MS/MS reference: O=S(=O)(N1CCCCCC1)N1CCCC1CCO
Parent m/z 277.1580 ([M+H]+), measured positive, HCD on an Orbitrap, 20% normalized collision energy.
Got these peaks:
	70.065 / 11.3% (C4H8N+)
	98.096 / 12.2% (C6H12N+)
	100.112 / 21.5% (C6H14N+)
	178.053 / 12.2% (C6H12NO3S+)
	191.085 / 20.5% (C7H15N2O2S+)
	231.116 / 28.9% (C10H19N2O2S+)
	259.147 / 18.6% (C12H23N2O2S+)
	277.158 / 100.0% (C12H25N2O3S+)
